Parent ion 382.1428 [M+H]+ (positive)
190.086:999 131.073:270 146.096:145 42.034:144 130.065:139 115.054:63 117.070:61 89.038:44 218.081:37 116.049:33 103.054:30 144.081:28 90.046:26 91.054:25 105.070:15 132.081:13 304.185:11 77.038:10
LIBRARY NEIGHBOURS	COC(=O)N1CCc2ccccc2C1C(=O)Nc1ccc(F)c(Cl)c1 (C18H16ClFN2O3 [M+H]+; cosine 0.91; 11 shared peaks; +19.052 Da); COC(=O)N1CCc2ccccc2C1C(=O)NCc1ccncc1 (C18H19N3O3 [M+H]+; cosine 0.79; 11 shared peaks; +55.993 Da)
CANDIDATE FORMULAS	C20H20ClN5O (-0.3 ppm), C17H23N3O5S (-0.8 ppm), C11H22F3N3O8 (-1.0 ppm), C9H22ClF2N7O5 (+4.3 ppm); 56 CHNOPSFCl formulas within 5 ppm
FORMULA	C17H23N3O5S
SMILES	COC(=O)N1CCc2ccccc2C1C(=O)N1CCN(S(C)(=O)=O)CC1
INSTRUMENT	Orbitrap ID-X, MSn scans merged into one pseudo-MS2
COLLISION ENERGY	NCE 15/20/40/60 merged
